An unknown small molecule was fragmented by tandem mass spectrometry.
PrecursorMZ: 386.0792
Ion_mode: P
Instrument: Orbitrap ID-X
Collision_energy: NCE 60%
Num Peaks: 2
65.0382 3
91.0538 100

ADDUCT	[M+H]+
FORMULA	C20H16ClNO5
SMILES	c1(OCc2ccccc2)coc(C(=O)Nc2cc(Cl)ccc2OC)cc1=O
